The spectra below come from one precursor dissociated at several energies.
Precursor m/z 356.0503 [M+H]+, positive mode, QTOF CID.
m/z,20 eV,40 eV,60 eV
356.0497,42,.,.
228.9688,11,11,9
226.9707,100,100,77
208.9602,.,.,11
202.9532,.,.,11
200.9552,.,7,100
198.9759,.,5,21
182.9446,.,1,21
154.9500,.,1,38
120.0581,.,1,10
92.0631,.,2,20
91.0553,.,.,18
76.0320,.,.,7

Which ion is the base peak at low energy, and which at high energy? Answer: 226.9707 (C9H8BrO2+) and 200.9552 (C7H6BrO2+), respectively.
- Annotate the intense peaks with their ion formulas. 226.9707 C9H8BrO2+, 208.9602 C9H6BrO+, 200.9552 C7H6BrO2+, 198.9759 C8H8BrO+, 182.9446 C7H4BrO+, 154.9500 C6H4Br+, 92.0631 C7H8+, 91.0553 C7H7+
- Candidate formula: C15H18BrNO4
- Proposed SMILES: O=C(O)C1CCCN(Cc2cc3c(cc2Br)OCCO3)C1
